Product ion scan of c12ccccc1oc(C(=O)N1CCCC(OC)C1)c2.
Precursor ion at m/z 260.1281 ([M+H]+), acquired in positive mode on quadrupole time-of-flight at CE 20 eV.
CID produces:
MZ: 110.0603 142.0871 145.0290 174.0552 228.1026 260.1293
norm. int.: 0.02 0.03 1.00 0.02 0.87 0.45
ann: [C6H8NO+] [C7H12NO2+] [C9H5O2+] [C10H8NO2+] [C14H14NO2+] [C15H18NO3+]
